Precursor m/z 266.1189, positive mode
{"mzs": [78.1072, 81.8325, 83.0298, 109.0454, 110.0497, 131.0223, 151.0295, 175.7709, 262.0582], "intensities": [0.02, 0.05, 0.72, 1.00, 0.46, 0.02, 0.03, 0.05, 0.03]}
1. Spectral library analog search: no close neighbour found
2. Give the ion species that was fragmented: [M+H]+
3. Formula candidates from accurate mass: C14H16FNO3 (+0.8 ppm), C17H15NO2 (+5.1 ppm), C7H13F2N7O2 (+6.6 ppm), C12H16ClN5 (+8.3 ppm); 17 CHNOPSFCl formulas within 10 ppm
4. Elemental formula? C14H16FNO3
5. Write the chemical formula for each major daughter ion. 109.0454 C7H6F+
6. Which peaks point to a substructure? 109.0454 = fluorobenzyl
7. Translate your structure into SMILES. Cc1ccc(C(=O)NC2(C(=O)O)CCCC2)cc1F
8. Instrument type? Bruker timsTOF Pro 2
9. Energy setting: 60 eV
10. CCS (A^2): 228.2
